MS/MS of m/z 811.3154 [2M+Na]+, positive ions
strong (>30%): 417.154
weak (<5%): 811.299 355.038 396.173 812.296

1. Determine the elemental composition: C21H22N4O4
2. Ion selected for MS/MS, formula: C42H44N8NaO8+
3. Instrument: Bruker timsTOF Pro 2
4. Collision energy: 20 eV
5. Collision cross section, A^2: 268.2
